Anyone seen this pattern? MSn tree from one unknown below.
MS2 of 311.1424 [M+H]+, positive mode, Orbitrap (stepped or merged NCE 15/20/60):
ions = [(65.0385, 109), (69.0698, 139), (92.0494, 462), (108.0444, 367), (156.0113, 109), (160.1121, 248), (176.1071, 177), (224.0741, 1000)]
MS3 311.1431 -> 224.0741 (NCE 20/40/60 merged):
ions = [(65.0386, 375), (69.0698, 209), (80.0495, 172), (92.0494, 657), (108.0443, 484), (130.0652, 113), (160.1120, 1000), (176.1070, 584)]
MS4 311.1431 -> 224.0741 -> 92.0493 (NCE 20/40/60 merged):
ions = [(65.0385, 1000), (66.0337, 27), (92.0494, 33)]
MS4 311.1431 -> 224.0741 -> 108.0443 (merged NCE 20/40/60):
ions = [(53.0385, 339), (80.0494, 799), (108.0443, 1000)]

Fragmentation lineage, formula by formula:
C15H23N2O3S+ -(C4H9NO)-> C11H14NO2S+ -(C5H8O2S)-> C6H6N+
- Assigned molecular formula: C15H22N2O3S
- Proposed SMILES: O=S(=O)(c1ccc(NC2CCCC2)cc1)N1CCOCC1
